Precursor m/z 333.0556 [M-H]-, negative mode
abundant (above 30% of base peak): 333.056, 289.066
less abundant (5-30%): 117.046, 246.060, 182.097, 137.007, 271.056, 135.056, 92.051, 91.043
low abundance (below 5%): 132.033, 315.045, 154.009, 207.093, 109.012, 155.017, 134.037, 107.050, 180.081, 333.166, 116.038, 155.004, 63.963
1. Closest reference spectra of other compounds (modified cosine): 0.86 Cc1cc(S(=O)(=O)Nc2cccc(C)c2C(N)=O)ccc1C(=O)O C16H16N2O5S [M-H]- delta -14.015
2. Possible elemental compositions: C15H14N2O5S (+1.6 ppm), C10H15ClN6O3S (+4.2 ppm), C8H17ClFN4O5P (+5.9 ppm), C14H17F2O3PS (+7.4 ppm); 101 CHNOPSFCl formulas within 10 ppm
3. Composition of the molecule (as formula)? C15H14N2O5S
4. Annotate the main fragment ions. 289.066 C14H13N2O3S-, 246.060 C13H12NO2S-, 117.046 C7H5N2-
5. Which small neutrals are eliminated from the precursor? CO2 (carbon dioxide) to 289.066
6. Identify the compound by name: 3-[(2-carbamoylphenyl)sulfamoyl]-4-methylbenzoic acid
7. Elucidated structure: Cc1ccc(C(=O)O)cc1S(=O)(=O)Nc1ccccc1C(N)=O
8. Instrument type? Bruker timsTOF Pro 2
9. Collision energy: 20/40/60 eV combined
10. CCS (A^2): 170.9
